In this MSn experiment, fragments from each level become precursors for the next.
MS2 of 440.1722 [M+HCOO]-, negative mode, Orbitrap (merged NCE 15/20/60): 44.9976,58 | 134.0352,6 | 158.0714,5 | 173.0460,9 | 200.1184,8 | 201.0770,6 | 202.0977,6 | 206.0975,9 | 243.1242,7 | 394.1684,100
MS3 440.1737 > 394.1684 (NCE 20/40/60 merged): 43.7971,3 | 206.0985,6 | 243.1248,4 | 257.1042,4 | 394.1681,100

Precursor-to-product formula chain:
C22H23FN5O4- -(CH2O2)-> C21H21FN5O2-
{"formula": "C21H22FN5O2", "smiles": "Cc1noc(-c2ccc(N3CCCC(C(=O)NCc4ccc(F)cc4)C3)nc2)n1"}
